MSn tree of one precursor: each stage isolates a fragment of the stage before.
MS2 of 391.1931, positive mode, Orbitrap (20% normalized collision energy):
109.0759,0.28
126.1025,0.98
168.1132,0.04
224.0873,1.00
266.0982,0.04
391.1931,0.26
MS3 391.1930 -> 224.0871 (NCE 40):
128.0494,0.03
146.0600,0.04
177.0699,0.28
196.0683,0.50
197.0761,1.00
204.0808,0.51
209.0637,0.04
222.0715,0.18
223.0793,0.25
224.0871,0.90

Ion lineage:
C23H24FN4O+ -(C8H13N3O)-> C15H11FN+
Q: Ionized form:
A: [M+H]+
Q: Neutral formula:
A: C23H23FN4O
Q: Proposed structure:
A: Cn1cc(CCNC(=O)CCc2c(-c3ccccc3)[nH]c3ccc(F)cc23)cn1
